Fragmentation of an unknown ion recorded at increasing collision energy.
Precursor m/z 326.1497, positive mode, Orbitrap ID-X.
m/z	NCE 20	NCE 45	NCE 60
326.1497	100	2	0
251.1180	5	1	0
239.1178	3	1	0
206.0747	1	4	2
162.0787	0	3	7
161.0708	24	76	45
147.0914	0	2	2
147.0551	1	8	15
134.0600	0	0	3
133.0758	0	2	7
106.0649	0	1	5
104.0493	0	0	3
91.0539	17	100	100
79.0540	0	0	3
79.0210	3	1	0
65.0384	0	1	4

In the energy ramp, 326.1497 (C18H20N3O3+) starts as the base peak and 91.0539 (C7H7+) ends as it.
ADDUCT: [M+H]+
FRAGMENTS: 161.0708 C9H9N2O+; 147.0551 C8H7N2O+; 91.0539 C7H7+
FORMULA: C18H19N3O3
SMILES: Cn1nccc1-c1ccc(CNC(=O)COCc2ccccc2)o1
